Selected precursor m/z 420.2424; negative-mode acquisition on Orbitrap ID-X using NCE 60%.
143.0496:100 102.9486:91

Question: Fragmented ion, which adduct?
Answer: [M+Cl]-
Question: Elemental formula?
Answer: C23H35N3O2
Question: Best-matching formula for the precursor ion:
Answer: C23H35ClN3O2-
Question: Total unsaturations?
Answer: 8
